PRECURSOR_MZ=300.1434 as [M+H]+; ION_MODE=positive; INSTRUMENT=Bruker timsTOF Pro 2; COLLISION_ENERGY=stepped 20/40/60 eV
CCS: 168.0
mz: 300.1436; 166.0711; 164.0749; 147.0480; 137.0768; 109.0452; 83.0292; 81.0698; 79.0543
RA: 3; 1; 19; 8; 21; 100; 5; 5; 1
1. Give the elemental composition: C15H22FNO2S
2. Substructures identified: secondary amine, benzene ring, aryl fluoride
3. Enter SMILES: CCC(NCC1CCS(=O)(=O)CC1)c1ccccc1F
4. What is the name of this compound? 4-({[1-(2-fluorophenyl)propyl]amino}methyl)-1lambda6-thiane-1,1-dione
